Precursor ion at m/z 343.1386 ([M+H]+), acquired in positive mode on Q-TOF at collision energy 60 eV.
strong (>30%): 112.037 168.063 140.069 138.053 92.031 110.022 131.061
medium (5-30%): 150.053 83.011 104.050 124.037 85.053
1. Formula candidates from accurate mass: C17H21ClF2N2O (+0.8 ppm), C15H17F3N4O2 (+2.8 ppm), C10H18N10O2S (-6.3 ppm), C10H24ClN6O3P (-6.7 ppm); 67 CHNOPSFCl formulas within 10 ppm
2. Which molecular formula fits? C15H17F3N4O2
3. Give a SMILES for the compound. O=C(NCc1nc2ccccc2[nH]1)C1COCCN1CC(F)(F)F
